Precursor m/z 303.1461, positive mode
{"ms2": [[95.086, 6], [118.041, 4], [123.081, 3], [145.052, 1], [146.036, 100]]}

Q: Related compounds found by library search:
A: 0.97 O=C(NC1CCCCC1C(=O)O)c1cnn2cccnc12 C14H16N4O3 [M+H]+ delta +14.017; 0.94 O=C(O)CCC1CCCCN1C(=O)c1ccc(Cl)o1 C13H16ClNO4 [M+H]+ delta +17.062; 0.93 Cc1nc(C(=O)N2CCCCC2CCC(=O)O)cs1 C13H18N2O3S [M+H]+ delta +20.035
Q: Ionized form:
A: [M+H]+
Q: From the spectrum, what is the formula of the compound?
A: C15H18N4O3
Q: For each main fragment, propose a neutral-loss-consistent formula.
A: 146.036 C7H4N3O+, 118.041 C6H4N3+, 95.086 C7H11+
Q: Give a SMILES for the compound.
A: CC1(NC(=O)c2cnn3cccnc23)CCCCC1C(=O)O
Q: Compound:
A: 2-methyl-2-{pyrazolo[1,5-a]pyrimidine-3-amido}cyclohexane-1-carboxylic acid
Q: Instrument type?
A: Bruker timsTOF Pro 2
Q: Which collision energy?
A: 40 eV
Q: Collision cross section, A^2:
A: 166.7
